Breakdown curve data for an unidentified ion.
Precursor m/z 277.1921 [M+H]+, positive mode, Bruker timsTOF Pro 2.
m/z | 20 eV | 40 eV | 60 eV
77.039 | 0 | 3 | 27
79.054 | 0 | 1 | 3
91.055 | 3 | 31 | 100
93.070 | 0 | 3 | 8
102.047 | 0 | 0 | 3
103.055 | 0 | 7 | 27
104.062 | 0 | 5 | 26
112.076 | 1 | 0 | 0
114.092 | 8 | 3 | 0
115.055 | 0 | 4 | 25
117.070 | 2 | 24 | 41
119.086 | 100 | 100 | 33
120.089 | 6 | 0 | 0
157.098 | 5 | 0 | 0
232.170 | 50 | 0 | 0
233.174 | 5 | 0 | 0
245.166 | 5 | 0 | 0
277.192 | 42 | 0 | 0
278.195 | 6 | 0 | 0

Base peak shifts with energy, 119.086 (C9H11+) first, then 91.055 (C7H7+) at the top of the ramp.
fragments	232.170 C15H22NO+, 119.086 C9H11+, 117.070 C9H9+, 115.055 C9H7+, 104.062 C8H8+, 103.055 C8H7+, 91.055 C7H7+, 77.039 C6H5+
formula	C16H24N2O2
smiles	CCc1ccccc1CN1CCCC1(COC)C(N)=O
